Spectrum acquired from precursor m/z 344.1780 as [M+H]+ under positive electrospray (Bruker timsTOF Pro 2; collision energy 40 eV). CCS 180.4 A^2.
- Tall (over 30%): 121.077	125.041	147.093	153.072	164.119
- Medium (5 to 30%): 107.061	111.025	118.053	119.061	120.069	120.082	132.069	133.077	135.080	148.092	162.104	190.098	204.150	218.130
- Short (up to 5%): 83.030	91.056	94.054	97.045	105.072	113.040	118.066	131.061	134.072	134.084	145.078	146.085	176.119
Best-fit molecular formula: C19H22FN3O2
Functional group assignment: amide; benzene ring; piperidine; pyrimidine; aryl fluoride
Compound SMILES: CCC(Oc1ccccc1F)C(=O)N1CCC(c2ccncn2)CC1
